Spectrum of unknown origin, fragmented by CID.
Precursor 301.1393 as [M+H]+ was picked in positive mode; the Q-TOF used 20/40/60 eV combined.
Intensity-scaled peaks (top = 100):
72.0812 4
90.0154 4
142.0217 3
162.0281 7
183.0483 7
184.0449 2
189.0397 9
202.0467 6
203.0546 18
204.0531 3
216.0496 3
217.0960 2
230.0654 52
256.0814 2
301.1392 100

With [M+H]+ as the ion type, we get M = 301.1393 - 1.0073 = 300.1320.
Entry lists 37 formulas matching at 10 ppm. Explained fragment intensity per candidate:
C13H20N2O6 -0.4 ppm, 84%
C7H21FN8S2 +1.9 ppm, 90%
C8H21ClN6O4 +2.5 ppm, 77%
C12H15F3N6 +3.3 ppm, 91%
C14H21FN2O2S +4.2 ppm, 82%
Scoring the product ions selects C12H15F3N6 (mass error +3.3 ppm, RDBE 7).
Product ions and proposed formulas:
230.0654 C8H7F3N5+, loss of C4H9N
216.0496 C7H5F3N5+, loss of C5H11N
189.0397 C6H4F3N4+, loss of C6H12N2
72.0812 C4H10N+, loss of C8H6F3N5
Parts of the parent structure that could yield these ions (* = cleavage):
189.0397 *c1cc(C(F)(F)F)nc2ncnn12
So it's CCN1CCN(c2cc(C(F)(F)F)nc3ncnn23)CC1, which fits C12H15F3N6.
